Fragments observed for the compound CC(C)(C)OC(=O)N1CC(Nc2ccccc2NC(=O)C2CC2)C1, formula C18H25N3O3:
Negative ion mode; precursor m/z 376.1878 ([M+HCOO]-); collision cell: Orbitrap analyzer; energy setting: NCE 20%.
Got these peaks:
mz = np.array([41.9980,44.9976,188.0819,201.0658,256.1079,330.1811])
intensity = np.array([8,11,6,6,93,100])
ann = ["CNO-","CHO2-","","","C14H14N3O2-","C18H24N3O3-"]
